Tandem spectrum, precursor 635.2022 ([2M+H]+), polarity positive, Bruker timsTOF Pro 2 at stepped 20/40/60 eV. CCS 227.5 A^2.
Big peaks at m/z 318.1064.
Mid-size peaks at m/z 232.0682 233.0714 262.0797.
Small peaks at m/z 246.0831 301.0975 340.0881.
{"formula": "C16H13F2N3O2", "smiles": "CC1CN(C(=O)c2ncc(F)cc2F)c2ccccc2NC1=O"}
